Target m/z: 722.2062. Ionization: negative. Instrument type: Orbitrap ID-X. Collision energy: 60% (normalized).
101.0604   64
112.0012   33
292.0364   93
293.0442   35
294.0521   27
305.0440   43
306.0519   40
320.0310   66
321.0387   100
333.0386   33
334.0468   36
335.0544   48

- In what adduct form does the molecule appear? [M-H]-
- Formula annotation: C34H36F3NO13
- Lost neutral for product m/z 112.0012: C32H34O12
- Molecule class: Phenylpropanoids and polyketides / Anthracyclines
- Functional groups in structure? ester, amide, ketone, phenol, alcohol, methoxy, benzene ring
- Tentative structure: CCCCC(=O)OCC(=O)C1(O)Cc2c(O)c3c(c(O)c2C(OC2CC(NC(=O)C(F)(F)F)C(O)C(C)O2)C1)C(=O)c1c(OC)cccc1C3=O
- Name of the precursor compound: Valrubicin
